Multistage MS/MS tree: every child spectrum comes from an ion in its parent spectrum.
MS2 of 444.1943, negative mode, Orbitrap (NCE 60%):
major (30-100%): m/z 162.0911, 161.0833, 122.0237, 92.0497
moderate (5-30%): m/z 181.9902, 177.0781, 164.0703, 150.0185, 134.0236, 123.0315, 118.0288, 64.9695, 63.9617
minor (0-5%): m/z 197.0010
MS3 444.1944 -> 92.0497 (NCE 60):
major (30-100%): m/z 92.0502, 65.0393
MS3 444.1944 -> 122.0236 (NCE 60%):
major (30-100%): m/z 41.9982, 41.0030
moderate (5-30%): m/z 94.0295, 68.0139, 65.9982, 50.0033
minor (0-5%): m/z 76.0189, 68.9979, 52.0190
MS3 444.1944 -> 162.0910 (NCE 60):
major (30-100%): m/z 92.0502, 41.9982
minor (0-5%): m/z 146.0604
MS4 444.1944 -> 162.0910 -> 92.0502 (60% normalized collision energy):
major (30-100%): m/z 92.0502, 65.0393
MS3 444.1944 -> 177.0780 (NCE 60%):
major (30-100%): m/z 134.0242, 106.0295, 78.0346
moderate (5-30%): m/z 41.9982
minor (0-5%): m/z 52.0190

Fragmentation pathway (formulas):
C23H30N3O4S- -(C17H24N2O4S)-> C6H6N-
Adduct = [M-H]-
Formula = C23H31N3O4S
Smiles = CC(C)C(=O)Nc1ccc(S(=O)(=O)NCCCN2CCOC(c3ccccc3)C2)cc1
